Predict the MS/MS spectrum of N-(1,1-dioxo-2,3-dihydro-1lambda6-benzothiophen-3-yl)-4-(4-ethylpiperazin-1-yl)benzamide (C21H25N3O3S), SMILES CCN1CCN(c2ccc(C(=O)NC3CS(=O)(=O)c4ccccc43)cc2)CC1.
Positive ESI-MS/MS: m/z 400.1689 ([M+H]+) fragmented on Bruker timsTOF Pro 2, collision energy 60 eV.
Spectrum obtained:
77.0394, int 21 = C6H5+ / 91.0549, int 27 = C7H7+ / 103.0547, int 50 = C8H7+ / 117.0579, int 27 = C8H7N+ / 118.0656, int 42 = C8H8N+ / 119.0729, int 19 = C8H9N+ / 120.0811, int 41 = C8H10N+ / 146.0606, int 100 = C9H8NO+ / 163.0874, int 21 = C9H11N2O+ / 167.0166, int 17 = C8H7O2S+ / 217.1342, int 18 = C13H17N2O+ / 329.0960, int 49 = C17H17N2O3S+.
Collision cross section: 211.7
